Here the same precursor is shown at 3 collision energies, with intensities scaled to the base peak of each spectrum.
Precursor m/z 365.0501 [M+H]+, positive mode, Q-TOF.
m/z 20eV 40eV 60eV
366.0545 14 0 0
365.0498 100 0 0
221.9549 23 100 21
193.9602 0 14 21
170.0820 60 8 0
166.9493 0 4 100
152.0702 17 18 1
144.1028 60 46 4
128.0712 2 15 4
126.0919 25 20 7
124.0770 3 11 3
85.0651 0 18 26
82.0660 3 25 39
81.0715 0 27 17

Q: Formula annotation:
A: C16H17BrN2O3
Q: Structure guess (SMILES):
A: c12ccc(Br)cc1cc(C(=O)N1CCC(CC(=O)O)CC1)[nH]2
